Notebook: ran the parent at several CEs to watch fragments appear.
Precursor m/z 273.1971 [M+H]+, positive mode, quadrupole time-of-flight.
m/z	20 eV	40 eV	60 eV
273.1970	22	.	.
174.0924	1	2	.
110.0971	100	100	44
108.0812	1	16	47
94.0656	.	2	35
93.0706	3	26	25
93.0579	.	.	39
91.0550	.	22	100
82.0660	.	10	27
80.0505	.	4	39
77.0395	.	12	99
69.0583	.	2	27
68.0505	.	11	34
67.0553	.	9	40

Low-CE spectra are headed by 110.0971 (C7H12N+); high-CE spectra are headed by 91.0550 (C7H7+).
{"fragments": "110.0971 C7H12N+; 108.0812 C7H10N+; 94.0656 C6H8N+; 93.0706 C7H9+; 93.0579 C6H7N+; 91.0550 C7H7+; 82.0660 C5H8N+; 80.0505 C5H6N+", "formula": "C17H24N2O", "smiles": "CCc1cc(NC(=O)C2CCC(C3CC3)N2)ccc1C"}
